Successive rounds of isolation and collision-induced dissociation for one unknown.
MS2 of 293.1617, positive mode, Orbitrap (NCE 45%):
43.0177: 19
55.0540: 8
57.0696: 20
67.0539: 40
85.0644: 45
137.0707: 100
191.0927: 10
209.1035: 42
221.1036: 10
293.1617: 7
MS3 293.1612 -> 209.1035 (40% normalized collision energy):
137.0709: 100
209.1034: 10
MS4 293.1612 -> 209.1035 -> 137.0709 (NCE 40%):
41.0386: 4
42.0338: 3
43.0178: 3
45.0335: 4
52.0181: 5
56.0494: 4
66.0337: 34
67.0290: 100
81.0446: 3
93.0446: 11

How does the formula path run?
C14H21N4O3+ -(C5H8O)-> C9H13N4O2+
ADDUCT: [M+H]+
FORMULA: C14H20N4O3
SMILES: O=C(NCC1CCCO1)c1cc(N2CCOCC2)ncn1
